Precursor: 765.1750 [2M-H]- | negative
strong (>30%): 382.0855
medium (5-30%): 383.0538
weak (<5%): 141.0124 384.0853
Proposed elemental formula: C17H16F3N3O2S. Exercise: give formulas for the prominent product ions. 141.0124 C5H5N2OS-. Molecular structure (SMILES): CC(=O)Nc1nc(C(=O)NC2CC(c3ccc(C(F)(F)F)cc3)C2)cs1. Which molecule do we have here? 2-acetamido-N-[(1r,3r)-3-[4-(trifluoromethyl)phenyl]cyclobutyl]-1,3-thiazole-4-carboxamide. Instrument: Bruker timsTOF Pro 2. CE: stepped 20/40/60 eV. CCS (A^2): 273.4.
